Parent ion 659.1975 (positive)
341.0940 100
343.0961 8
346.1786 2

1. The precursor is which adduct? [2M+Na]+
2. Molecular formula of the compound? C16H18N2O3S
3. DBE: 9
4. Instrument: Bruker timsTOF Pro 2
5. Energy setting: 20/40/60 eV combined
6. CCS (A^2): 250.7
